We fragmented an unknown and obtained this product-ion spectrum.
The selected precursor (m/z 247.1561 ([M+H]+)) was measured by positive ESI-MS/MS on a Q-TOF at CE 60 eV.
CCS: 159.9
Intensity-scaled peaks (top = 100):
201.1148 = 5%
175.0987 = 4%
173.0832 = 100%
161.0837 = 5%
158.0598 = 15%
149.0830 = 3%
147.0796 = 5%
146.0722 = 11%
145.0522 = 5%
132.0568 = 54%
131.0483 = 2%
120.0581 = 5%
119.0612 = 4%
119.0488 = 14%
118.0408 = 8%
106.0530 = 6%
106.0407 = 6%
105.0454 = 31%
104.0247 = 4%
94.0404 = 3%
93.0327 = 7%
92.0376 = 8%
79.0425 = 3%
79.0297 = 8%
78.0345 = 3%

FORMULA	C13H18N4O
SMILES	CCc1nc(C#N)cc(N2CCCC2C(C)O)n1
